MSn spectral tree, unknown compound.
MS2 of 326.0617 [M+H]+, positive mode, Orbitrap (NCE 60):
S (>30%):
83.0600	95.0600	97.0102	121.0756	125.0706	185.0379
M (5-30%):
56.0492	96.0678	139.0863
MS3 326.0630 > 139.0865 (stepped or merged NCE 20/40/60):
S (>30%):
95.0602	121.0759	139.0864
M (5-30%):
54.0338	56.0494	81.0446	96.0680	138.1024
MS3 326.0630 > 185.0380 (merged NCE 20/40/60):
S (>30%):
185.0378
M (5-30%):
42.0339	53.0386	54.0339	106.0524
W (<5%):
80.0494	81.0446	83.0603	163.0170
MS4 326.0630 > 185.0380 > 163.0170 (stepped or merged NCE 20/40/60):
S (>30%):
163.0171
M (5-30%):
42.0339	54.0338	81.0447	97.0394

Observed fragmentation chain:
C13H16N3O3S2+ -(C6H7NOS)-> C7H9N2O2S+
{"formula": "C13H15N3O3S2", "smiles": "Cn1ccnc1S(=O)(=O)C1CN(C(=O)Cc2ccsc2)C1"}
